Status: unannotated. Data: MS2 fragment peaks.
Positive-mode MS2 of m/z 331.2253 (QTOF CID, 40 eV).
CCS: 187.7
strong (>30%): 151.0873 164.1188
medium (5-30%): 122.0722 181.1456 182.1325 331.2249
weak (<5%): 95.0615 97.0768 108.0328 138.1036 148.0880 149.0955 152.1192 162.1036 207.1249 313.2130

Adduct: [M+H]+
Top-ranked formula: C17H26N6O
Please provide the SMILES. CC(C)Cc1cc(C(=O)NC2CCc3nnc(C(C)C)n3C2)[nH]n1
